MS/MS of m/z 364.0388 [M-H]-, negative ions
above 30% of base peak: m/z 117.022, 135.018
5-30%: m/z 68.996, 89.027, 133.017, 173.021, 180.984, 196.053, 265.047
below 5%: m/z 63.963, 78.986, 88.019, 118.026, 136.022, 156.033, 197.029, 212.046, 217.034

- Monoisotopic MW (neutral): 365.0457
- Deduce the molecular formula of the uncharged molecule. C13H11F4N3O3S
- Peak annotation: 180.984 C7H3NO3S-; 135.018 C4H2F3N2-; 117.022 C7H3NO-; 89.027 C6H3N-; 68.996 CF3-
- Going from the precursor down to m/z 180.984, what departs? C6H7F4N2
- Detected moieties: amide, sulfone, benzene ring, pyrazole, trifluoromethyl, aryl fluoride
- Top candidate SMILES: CS(=O)(=O)c1ccc(F)c(NC(=O)Cn2ccc(C(F)(F)F)n2)c1
- Instrument: Bruker timsTOF Pro 2
- Energy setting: 60 eV
- Collision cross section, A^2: 178.4
